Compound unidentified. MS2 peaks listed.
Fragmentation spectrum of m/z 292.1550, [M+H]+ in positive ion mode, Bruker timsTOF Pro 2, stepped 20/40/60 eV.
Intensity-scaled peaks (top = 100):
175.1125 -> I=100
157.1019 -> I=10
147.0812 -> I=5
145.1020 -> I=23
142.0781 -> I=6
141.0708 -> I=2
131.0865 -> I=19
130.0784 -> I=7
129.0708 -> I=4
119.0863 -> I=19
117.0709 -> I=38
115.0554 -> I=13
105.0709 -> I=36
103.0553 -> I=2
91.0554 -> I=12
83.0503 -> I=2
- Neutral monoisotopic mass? 291.1471
- Formula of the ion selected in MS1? C16H22NO4+
- Molecular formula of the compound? C16H21NO4
- Which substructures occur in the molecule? carboxylic acid, amide, benzene ring
- Structure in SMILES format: Cc1ccc(C2(C(=O)N(C)CC(=O)O)CCOCC2)cc1
